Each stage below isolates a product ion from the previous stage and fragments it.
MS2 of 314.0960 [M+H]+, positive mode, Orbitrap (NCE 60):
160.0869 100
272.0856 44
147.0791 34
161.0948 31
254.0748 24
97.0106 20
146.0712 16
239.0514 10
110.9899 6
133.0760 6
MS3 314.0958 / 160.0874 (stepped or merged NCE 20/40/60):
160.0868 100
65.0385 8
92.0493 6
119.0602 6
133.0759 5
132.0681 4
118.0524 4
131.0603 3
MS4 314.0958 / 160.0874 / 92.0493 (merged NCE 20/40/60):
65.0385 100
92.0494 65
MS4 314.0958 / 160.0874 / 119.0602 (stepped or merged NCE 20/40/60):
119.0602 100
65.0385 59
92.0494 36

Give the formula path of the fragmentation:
C16H16N3O2S+, minus C7H6O2S gives C9H10N3+, minus C2H3N gives C7H7N2+
Q: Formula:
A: C16H15N3O2S
Q: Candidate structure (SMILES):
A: CC(=O)N=c1n(C)c2ccccc2n1CC(=O)c1cccs1
